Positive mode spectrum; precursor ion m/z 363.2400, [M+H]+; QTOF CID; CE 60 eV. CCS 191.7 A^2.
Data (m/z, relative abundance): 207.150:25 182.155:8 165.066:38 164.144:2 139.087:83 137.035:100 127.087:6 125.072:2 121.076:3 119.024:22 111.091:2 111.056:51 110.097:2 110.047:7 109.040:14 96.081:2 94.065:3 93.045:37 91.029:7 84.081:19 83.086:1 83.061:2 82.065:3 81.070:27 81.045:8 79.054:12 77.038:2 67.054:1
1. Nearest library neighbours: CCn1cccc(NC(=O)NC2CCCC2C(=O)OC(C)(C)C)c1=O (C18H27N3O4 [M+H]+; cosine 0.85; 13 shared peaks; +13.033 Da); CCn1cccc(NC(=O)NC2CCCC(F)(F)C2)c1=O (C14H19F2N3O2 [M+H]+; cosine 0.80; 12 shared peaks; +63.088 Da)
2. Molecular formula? C19H30N4O3
3. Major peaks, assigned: 207.150 C12H19N2O+; 165.066 C8H9N2O2+; 139.087 C7H11N2O+; 137.035 C6H5N2O2+; 119.024 C6H3N2O+; 111.056 C5H7N2O+; 93.045 C5H5N2+; 81.070 C6H9+
4. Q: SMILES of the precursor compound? CCn1cccc(NC(=O)NC2CCN(C3CCCCC3O)CC2)c1=O
5. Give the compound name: 3-(1-ethyl-2-oxo-1,2-dihydropyridin-3-yl)-1-[1-(2-hydroxycyclohexyl)piperidin-4-yl]urea
